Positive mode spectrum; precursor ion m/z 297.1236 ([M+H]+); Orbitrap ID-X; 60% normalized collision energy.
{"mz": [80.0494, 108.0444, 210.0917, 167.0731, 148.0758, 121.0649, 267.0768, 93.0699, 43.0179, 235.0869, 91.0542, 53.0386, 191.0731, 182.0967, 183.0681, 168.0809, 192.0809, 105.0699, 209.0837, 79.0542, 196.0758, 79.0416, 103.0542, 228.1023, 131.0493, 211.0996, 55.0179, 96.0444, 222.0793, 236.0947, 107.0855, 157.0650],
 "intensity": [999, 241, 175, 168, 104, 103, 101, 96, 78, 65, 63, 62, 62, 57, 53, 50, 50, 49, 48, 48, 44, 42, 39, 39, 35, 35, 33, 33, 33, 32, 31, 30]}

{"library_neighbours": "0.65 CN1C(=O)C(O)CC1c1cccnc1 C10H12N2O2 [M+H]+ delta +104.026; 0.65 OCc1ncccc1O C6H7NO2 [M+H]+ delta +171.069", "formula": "C17H16N2O3", "class": "Benzenoids > Phenols > 1-hydroxy-4-unsubstituted benzenoids", "smiles": "Cc1noc(C)c1-c1cc(O)cc(C(O)c2cccnc2)c1", "name": "OXFBD04"}
